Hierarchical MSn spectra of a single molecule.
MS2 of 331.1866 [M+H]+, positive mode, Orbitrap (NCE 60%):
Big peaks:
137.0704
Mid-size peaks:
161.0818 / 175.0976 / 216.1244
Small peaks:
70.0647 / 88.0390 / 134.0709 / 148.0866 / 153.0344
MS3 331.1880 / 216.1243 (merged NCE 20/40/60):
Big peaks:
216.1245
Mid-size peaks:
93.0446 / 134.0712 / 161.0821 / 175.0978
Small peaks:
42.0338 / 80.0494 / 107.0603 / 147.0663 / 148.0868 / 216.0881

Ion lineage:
C16H23N6O2+, minus C5H9NO2 gives C11H14N5+
FORMULA	C16H22N6O2
SMILES	CC(=O)Nc1cnn(C2CCN(C(=O)c3c(C)nn(C)c3C)C2)c1
NAME	N-{1-[1-(1,3,5-trimethyl-1H-pyrazole-4-carbonyl)pyrrolidin-3-yl]-1H-pyrazol-4-yl}acetamide
